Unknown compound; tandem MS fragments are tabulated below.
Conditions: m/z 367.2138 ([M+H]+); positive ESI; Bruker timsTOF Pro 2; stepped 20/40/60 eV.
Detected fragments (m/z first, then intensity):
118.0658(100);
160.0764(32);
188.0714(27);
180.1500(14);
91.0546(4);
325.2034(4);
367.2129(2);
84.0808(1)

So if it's [M+H]+, the molecule itself is 367.2138 - 1.0073 = 366.2065 Da.
Of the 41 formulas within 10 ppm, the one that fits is C21H26N4O2 (+2.6 ppm, RDBE 11).
Candidate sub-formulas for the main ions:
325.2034 C19H25N4O+, loss of ketene (C2H2O)
188.0714 C11H10NO2+, loss of C10H17N3
180.1500 C10H18N3+, loss of C11H9NO2
160.0764 C10H10NO+, loss of C11H17N3O
118.0658 C8H8N+, loss of C13H19N3O2
91.0546 C7H7+, loss of C14H20N4O2; benzyl/tropylium
Fragmentation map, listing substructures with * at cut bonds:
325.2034 *N1c2ccccc2CC1C(=O)N1CCC(c2cnn(CC)c2)CC1
188.0714 *C(=O)C1Cc2ccccc2N1C(C)=O
180.1500 *N1CCC(c2cnn(CC)c2)CC1
160.0764 *C1Cc2ccccc2N1C(C)=O
Verdict: 1-[(2S)-2-[4-(1-ethyl-1H-pyrazol-4-yl)piperidine-1-carbonyl]-2,3-dihydro-1H-indol-1-yl]ethan-1-one, formula C21H26N4O2, SMILES CCn1cc(C2CCN(C(=O)C3Cc4ccccc4N3C(C)=O)CC2)cn1.
